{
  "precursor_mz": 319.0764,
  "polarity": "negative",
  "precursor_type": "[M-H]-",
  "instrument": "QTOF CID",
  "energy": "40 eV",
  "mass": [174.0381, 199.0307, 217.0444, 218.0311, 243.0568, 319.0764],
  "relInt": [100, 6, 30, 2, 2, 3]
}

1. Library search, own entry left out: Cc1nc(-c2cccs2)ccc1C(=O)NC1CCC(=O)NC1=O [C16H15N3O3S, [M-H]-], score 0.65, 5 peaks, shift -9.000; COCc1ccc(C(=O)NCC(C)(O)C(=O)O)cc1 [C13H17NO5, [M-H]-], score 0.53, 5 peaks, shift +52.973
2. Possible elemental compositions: C14H14FN4O2P (-0.5 ppm), C15H16N2O4S (+1.9 ppm), C12H23ClF2OS2 (-3.2 ppm), C10H23Cl2N2O3P (+4.2 ppm), C11H22ClFO5S (-7.4 ppm); 78 CHNOPSFCl formulas within 10 ppm
3. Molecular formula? C15H16N2O4S
4. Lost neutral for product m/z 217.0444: C4H6O3
5. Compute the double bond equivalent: 9
6. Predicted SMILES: COC(CNC(=O)c1ccc(-c2cccs2)nc1C)C(=O)O
